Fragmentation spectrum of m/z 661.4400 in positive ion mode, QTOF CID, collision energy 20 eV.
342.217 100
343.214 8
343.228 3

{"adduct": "[2M+Na]+", "neutral_mass": "319.2260", "formula": "C18H29N3O2"}
